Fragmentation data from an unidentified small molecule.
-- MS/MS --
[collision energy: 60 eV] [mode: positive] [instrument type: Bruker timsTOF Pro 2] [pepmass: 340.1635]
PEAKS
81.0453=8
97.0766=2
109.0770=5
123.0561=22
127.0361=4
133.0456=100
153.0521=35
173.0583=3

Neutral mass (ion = [M+H]+): 340.1635 - 1.0073 = 339.1562 Da.
45 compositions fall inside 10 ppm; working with C17H20F3N3O (+1.1 ppm; RDBE 8).
Annotated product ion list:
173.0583 C9H8F3+, loss of C8H13N3O
123.0561 C6H7N2O+, loss of C11H14F3N
Observed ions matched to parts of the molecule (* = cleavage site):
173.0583 *CCc1ccc(C(F)(F)F)cc1
123.0561 *C(=O)c1cc(C)nn1C
Confirmed: C(CN(CC)C(=O)c1cc(C)nn1C)c1ccc(C(F)(F)F)cc1 (C17H20F3N3O).
